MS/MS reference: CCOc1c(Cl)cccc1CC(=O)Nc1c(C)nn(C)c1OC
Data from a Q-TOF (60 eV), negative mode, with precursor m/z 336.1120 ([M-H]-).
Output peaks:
96.0565 <1000> = C4H6N3-
137.0231 <34>
140.0015 <126>
140.0078 <30>
152.0469 <741> = C6H6N3O2-
166.9921 <20> = C8H4ClO2-
203.0034 <116>
Ion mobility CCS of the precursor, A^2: 178.8
